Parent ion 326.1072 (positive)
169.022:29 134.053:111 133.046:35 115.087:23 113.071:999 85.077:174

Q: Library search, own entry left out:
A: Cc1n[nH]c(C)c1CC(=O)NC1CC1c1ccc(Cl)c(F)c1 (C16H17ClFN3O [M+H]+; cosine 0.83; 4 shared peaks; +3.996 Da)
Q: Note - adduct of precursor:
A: [M+H]+
Q: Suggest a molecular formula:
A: C15H17ClFN3O2
Q: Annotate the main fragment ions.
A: 134.053 C9H7F+; 133.046 C9H6F+; 113.071 C5H9N2O+; 85.077 C4H9N2+
Q: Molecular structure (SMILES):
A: CN1CCN(C(=O)NC2CC2c2ccc(Cl)c(F)c2)CC1=O
Q: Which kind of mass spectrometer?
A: Bruker timsTOF Pro 2
Q: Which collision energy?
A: 40 eV
Q: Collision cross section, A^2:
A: 183.2
